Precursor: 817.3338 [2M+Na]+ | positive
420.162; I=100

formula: C18H22F3N5O2
instrument: Bruker timsTOF Pro 2
collision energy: 40 eV
ccs: 282.4
